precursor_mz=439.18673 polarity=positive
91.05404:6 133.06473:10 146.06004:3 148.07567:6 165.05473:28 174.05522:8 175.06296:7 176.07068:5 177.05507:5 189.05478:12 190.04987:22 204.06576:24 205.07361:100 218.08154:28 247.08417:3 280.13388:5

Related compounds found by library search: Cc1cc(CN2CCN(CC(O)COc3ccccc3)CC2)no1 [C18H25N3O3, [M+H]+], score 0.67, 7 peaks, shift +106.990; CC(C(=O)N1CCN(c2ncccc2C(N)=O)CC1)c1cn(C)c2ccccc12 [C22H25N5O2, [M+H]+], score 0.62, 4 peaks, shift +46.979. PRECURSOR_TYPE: [M+H]+. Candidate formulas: C24H26N2O6 (+0.8 ppm), C14H32F2N4O5S2 (+2.8 ppm), C21H33ClF2O3S (-2.8 ppm); 100 CHNOPSFCl formulas within 5 ppm. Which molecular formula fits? C24H26N2O6. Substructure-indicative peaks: 91.05404 = benzyl/tropylium. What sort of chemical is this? Benzodioxoles. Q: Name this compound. Brasiliamide A. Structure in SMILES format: COc1cc(CC(=CNC(C)=O)N(CC(=O)Cc2ccccc2)C(C)=O)cc2c1OCO2. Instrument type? Orbitrap ID-X. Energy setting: 60% (normalized).
